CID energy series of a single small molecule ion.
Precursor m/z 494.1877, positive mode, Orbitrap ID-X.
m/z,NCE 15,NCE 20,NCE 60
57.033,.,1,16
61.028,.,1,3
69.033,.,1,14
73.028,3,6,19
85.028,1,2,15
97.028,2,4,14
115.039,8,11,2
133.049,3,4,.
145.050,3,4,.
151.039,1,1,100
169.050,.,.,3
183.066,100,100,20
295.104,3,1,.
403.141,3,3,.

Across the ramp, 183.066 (C9H11O4+) is the base peak at the low end and 151.039 (C8H7O3+) at the high end.
Q: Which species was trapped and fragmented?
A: [M+NH4]+
Q: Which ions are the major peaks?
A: 183.066 C9H11O4+; 151.039 C8H7O3+; 115.039 C5H7O3+; 97.028 C5H5O2+; 85.028 C4H5O2+; 73.028 C3H5O2+; 69.033 C4H5O+; 57.033 C3H5O+
Q: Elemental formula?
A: C20H28O13
Q: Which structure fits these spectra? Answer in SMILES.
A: COC(=O)c1ccc(OC)cc1OC1OC(COC2OCC(O)C(O)C2O)C(O)C(O)C1O
Q: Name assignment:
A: Primeverin
